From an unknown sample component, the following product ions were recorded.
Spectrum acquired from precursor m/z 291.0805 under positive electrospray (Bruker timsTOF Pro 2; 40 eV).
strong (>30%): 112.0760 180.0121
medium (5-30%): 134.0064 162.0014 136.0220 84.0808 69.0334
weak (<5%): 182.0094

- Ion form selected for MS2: [M+H]+
- So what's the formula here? C14H14N2O3S
- Any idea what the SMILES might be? O=C(OCCN1CCCC1=O)c1cnc2ccsc2c1
